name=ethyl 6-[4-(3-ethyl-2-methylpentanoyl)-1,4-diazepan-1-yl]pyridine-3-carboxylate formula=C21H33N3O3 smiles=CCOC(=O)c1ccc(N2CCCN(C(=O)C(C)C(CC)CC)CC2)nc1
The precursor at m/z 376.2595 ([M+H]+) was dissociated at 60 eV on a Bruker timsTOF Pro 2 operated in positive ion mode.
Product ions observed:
	179.0822 (100) C9H11N2O2+
	151.0511 (95) C7H7N2O2+
	165.0666 (52) C8H9N2O2+
	207.1132 (13) C11H15N2O2+
	204.1139 (12) C11H14N3O+
	193.0970 (12) C10H13N2O2+
	222.1243 (5) C11H16N3O2+
	147.0554 (4) C8H7N2O+
	133.0392 (4) C7H5N2O+
	122.0244 (4) C6H4NO2+
	177.0669 (3) C9H9N2O2+
	163.0498 (3) C8H7N2O2+
	205.0984 (3) C11H13N2O2+
	139.0508 (3)
	167.0824 (3) C8H11N2O2+
	121.0399 (2) C6H5N2O+
